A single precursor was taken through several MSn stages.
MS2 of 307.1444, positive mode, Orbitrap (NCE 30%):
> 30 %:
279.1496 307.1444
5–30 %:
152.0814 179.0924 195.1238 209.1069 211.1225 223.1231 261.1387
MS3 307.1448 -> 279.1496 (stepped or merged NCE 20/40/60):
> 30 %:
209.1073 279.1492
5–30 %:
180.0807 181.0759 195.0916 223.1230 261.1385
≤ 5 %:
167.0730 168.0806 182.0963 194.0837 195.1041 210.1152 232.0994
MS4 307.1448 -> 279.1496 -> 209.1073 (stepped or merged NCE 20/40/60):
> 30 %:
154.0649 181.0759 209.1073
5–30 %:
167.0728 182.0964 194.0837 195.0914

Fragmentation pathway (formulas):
C19H19N2O2+ -(CO)-> C18H19N2O+ -(C4H6O)-> C14H13N2+
ADDUCT: [M+H-H2O]+
FORMULA: C19H20N2O3
SMILES: C(=O)(O)CCCC(=O)Nc1ccc2c(c1)c1ccccc1n2CC
